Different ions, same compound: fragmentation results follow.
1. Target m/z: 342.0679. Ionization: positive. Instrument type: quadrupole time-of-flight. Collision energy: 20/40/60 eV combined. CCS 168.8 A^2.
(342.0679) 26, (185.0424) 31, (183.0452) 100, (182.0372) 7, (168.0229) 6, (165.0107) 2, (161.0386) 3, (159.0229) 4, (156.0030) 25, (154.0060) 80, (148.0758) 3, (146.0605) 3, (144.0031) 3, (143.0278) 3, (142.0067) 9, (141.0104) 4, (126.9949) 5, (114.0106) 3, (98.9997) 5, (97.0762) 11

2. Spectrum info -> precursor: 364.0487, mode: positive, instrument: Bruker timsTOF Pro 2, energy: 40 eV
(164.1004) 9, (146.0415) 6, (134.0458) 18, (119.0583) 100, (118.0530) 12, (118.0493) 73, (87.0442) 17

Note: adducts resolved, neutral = 341.0606 from 342.0679 as [M+H]+, 341.0595 from 364.0487 as [M+Na]+.
From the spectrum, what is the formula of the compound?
C14H16ClN3O3S
For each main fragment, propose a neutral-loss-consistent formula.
from the [M+H]+ precursor, 182.0372 C9H9ClNO+, 168.0229 C6H6N3OS+, 154.0060 C7H5ClNO+, 142.0067 C4H4N3OS+, 97.0762 C5H9N2+
Can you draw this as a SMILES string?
Cc1nc(S(=O)(=O)N2CC(C)Oc3c(Cl)cccc32)cn1C
